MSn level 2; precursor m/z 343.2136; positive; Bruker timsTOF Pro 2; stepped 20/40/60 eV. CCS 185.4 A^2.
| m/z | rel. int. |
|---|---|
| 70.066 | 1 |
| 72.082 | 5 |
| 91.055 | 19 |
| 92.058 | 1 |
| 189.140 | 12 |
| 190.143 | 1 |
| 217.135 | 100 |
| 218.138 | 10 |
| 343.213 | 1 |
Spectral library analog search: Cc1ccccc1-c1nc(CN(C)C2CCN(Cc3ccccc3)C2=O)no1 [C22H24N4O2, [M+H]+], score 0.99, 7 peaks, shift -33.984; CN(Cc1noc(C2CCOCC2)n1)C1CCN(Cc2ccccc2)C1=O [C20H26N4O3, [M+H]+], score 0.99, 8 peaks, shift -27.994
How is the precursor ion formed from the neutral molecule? [M+H]+
Q: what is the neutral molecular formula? C19H26N4O2
Write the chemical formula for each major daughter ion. 217.135 C13H17N2O+, 189.140 C12H17N2+, 91.055 C7H7+
Q: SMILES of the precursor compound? CN(Cc1noc(C(C)(C)C)n1)C1CCN(Cc2ccccc2)C1=O
